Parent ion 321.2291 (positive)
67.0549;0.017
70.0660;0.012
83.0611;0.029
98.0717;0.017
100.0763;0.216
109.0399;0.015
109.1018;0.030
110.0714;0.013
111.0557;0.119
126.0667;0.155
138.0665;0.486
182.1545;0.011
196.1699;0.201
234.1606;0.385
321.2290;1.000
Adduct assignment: [M+H]+
Q: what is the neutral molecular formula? C17H28N4O2
Fragment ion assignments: 234.1606 C13H20N3O+, 196.1699 C12H22NO+, 138.0665 C6H8N3O+, 126.0667 C5H8N3O+, 111.0557 C5H7N2O+, 109.1018 C8H13+, 100.0763 C5H10NO+
Parent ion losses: C4H9NO (morpholine) to 234.1606
Calculate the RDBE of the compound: 6
Structure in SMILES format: Cn1ccnc(NCC2(CN3CCOCC3)CCCCC2)c1=O
Assigned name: 1-methyl-3-[({1-[(morpholin-4-yl)methyl]cyclohexyl}methyl)amino]-1,2-dihydropyrazin-2-one
Instrument: Bruker timsTOF Pro 2
Collision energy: stepped 20/40/60 eV
Collision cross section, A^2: 175.3
